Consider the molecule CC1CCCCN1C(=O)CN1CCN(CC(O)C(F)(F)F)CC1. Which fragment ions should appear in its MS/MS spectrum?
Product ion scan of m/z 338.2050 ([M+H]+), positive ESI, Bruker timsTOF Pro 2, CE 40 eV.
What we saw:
[70.0662,0.035] = C4H8N+,[98.0849,0.097] = C5H10N2+,[168.0637,0.509] = C6H9F3NO+,
[196.0825,0.022] = C7H11F3N2O+,[211.1059,1.000] = C8H14F3N2O+
